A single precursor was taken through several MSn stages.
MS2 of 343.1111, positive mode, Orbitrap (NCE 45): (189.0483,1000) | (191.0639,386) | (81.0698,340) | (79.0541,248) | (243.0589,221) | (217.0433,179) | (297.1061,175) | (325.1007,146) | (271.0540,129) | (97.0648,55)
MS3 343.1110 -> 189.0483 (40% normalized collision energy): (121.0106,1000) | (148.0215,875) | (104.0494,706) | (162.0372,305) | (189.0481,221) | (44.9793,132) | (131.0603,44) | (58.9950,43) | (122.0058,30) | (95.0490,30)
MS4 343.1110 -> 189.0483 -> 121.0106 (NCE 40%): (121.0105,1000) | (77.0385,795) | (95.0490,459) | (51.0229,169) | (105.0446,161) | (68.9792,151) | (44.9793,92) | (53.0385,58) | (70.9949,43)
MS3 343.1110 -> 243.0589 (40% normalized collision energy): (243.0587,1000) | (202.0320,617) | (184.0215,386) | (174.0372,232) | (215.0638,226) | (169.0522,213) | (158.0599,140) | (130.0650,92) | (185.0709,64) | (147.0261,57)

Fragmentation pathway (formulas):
C18H19N2O3S+ -(C8H10O3)-> C10H9N2S+
C18H19N2O3S+ -(C5H8O2)-> C13H11N2OS+
PRECURSOR_TYPE: [M+H]+
Give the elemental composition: C18H18N2O3S
Translate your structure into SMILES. Cc1nc(-c2ccc(NC(=O)C3CC=CCC3C(=O)O)cc2)cs1
